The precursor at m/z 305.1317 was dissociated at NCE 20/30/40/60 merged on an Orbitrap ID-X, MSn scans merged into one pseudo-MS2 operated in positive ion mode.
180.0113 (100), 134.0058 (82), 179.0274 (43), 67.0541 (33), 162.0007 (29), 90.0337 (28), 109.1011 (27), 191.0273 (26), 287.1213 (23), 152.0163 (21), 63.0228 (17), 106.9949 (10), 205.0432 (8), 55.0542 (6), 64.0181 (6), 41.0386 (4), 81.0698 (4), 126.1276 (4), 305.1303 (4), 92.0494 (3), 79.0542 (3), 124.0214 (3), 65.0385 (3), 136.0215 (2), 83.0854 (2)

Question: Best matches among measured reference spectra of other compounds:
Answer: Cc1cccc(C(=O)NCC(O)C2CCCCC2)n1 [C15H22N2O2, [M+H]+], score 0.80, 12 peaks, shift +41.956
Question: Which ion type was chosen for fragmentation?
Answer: [M+H]+
Question: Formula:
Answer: C16H20N2O2S
Question: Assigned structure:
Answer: O=C(NCC(O)C1CCCCC1)c1nc2ccccc2s1
